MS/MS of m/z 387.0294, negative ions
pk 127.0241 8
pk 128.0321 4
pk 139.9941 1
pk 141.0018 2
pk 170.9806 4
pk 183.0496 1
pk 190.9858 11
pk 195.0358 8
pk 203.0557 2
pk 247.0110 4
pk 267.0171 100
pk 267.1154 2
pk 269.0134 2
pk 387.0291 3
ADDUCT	[M-H]-
NEUTRAL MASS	388.0363
CANDIDATE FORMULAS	C15H14F2N2O4S2 (+1.0 ppm), C13H5F5N6O3 (+6.0 ppm), C14H14Cl2N4O5 (+6.6 ppm), C12H10ClFN6O6 (+8.3 ppm); 228 CHNOPSFCl formulas within 10 ppm
FORMULA	C15H14F2N2O4S2
PRECURSOR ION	C15H13F2N2O4S2-
SMILES	O=S(=O)(Nc1c(F)cccc1F)c1cccc(S(=O)(=O)NC2CC2)c1
INSTRUMENT	Bruker timsTOF Pro 2
COLLISION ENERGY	40 eV
CCS	177.3
